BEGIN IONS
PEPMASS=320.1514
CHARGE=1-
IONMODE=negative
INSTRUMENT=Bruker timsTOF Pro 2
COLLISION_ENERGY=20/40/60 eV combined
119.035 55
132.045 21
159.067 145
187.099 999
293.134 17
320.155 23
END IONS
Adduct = [M-H]-
Neutral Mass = 321.1590
Candidate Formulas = C18H19N5O (-0.9 ppm), C15H28FNOS2 (-3.0 ppm), C16H24N3O2P (-6.0 ppm), C14H27NO5S (-7.2 ppm), C10H20FN7O4 (+8.1 ppm); 25 CHNOPSFCl formulas within 10 ppm
Formula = C18H19N5O
Fragments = 187.099 C10H11N4-, 159.067 C8H7N4-, 119.035 C5H3N4-
Smiles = N#Cc1nccnc1N1CCCC(CNC(=O)c2ccccc2)C1
